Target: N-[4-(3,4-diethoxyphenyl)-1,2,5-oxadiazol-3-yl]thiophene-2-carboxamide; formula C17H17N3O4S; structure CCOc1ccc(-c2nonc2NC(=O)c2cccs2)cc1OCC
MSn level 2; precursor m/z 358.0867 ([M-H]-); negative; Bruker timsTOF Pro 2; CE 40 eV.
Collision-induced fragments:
>30%: 150.997. 5-30%: 94.995 [C5H3S-] / 82.996 [C4H3S-] / 123.003 / 166.992. <5%: 107.991 [C5H2NS-].
CCS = 196.2
